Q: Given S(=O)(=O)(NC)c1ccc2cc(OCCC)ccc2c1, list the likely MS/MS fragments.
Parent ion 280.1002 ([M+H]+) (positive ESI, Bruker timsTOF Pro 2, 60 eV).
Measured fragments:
**major, >30%** 115.055 [C9H7+]
**moderate, 5-30%** 89.040; 103.054; 114.046 [C9H6+]; 131.049; 142.042 [C10H6O+]; 143.049 [C10H7O+]
**minor, <5%** 74.015; 77.041
Ion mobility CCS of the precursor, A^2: 229.5
